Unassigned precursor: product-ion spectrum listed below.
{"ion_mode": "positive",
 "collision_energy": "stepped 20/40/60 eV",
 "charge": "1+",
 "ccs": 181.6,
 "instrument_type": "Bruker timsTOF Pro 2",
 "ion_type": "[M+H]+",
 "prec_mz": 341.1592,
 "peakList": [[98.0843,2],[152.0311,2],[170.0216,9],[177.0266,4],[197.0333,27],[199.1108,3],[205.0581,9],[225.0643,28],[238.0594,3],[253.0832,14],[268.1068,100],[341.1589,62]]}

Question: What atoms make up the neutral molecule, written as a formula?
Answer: C16H19F3N4O
Question: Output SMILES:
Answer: CCNC(=O)CN1CCN(c2ccc(C(F)(F)F)c(C#N)c2)CC1
